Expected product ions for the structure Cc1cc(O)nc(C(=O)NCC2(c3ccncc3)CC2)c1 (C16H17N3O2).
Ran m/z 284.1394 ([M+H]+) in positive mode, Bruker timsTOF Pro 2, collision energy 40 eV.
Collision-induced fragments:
mz,intensity,formula
80.0496,7,C5H6N+
90.0472,4,C7H6+
92.0501,3,C6H6N+
103.0546,5,C8H7+
104.0503,20,C7H6N+
105.0701,5,
106.0662,6,C7H8N+
108.0449,100,C6H6NO+
115.0551,7,C9H7+
117.0577,93,C8H7N+
120.0809,3,C8H10N+
130.0654,89,C9H8N+
132.0811,84,C9H10N+
136.0396,23,C7H6NO2+
153.0665,3,C7H9N2O2+
175.0866,3,C10H11N2O+
